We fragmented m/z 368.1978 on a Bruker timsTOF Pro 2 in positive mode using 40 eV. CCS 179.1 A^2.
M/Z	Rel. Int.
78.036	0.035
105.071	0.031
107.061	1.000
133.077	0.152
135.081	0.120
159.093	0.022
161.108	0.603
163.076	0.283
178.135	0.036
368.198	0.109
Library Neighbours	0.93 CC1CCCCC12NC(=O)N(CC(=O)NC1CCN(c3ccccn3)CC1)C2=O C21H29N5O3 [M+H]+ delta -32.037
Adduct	[M+H]+
Neutral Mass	367.1896
Formula	C21H25N3O3
Fragments	163.076 C10H11O2+; 161.108 C10H13N2+; 135.081 C9H11O+; 133.077 C8H9N2+; 107.061 C6H7N2+
Smiles	COc1ccc2c(c1)CC(C(=O)NC1CCN(c3ccccn3)CC1)CO2
Name	6-methoxy-N-[1-(pyridin-2-yl)piperidin-4-yl]-3,4-dihydro-2H-1-benzopyran-3-carboxamide
